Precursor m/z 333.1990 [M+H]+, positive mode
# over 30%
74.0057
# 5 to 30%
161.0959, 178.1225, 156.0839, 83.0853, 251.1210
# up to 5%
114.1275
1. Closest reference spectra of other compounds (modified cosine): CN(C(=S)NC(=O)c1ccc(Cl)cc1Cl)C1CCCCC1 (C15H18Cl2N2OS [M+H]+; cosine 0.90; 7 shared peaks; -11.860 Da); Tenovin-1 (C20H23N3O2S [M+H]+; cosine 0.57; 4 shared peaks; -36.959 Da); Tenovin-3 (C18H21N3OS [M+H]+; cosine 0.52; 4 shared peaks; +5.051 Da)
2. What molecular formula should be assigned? C19H28N2OS
3. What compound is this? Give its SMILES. CN(C(=S)NC(=O)c1ccc(C(C)(C)C)cc1)C1CCCCC1
4. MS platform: Orbitrap ID-X
5. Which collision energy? NCE 30%
